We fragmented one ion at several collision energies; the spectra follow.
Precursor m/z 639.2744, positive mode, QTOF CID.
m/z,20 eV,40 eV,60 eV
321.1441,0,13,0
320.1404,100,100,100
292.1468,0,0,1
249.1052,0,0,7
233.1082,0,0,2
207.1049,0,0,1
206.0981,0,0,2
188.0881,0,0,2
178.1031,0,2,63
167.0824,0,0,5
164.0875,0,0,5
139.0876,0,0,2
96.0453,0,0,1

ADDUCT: [2M+H]+
FORMULA: C16H18FN3O3
SMILES: Cc1cc(F)ccc1N1CCCC(N2C(=O)CN(C)C2=O)C1=O
